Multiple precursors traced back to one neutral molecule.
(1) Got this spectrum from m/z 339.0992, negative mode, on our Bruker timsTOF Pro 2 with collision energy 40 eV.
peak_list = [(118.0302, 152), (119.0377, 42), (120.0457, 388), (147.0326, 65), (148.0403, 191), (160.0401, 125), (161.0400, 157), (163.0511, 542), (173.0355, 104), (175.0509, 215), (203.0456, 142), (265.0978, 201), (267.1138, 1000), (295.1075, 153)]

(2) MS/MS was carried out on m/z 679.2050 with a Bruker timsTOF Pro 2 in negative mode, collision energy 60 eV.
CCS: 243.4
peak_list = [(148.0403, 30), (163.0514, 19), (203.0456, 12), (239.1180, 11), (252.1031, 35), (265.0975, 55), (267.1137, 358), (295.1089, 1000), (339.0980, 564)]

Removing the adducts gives 340.1065 from 339.0992 as [M-H]-; 340.1061 from 679.2050 as [2M-H]-.
FORMULA: C18H16N2O5
FRAGMENTS: from the [M-H]- precursor, 267.1138 C16H15N2O2-; 265.0978 C16H13N2O2-; 175.0509 C9H7N2O2-; 163.0511 C8H7N2O2-; 120.0457 C7H6NO-
SMILES: O=C1COc2ccc(C(=O)NCCc3cccc(C(=O)O)c3)cc2N1
NAME: 3-{2-[(3-oxo-3,4-dihydro-2H-1,4-benzoxazin-6-yl)formamido]ethyl}benzoic acid
